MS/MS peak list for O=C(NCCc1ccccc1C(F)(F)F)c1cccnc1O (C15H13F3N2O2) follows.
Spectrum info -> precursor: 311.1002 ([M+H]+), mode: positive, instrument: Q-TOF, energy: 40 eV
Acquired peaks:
High (above 30% of base peak): 122.024 [C6H4NO2+]. Mid (5-30%): 150.072 / 153.052 / 94.029 [C5H4NO+] / 133.045 [C9H6F+] / 121.040. Low (below 5%): 173.058 [C9H8F3+] / 170.079 / 131.049 [C9H7O+].
